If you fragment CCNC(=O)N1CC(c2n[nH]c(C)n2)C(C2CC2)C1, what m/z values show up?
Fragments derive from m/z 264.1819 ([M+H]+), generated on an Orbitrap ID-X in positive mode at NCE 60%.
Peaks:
(162.102 100) "C9H12N3+",(110.071 57) "C5H8N3+",(97.063 41) "C4H7N3+",(84.055 39) "C3H6N3+",(134.071 38) "C7H8N3+",(67.054 37) "C5H7+",(148.087 36) "C8H10N3+",(122.071 28) "C6H8N3+",(114.066 21),(93.070 17) "C7H9+",(164.118 15) "C9H14N3+",(42.034 14) "C2H4N+",(163.110 14) "C9H13N3+",(79.054 13) "C6H7+",(160.087 13) "C9H10N3+",(91.054 13) "C7H7+"
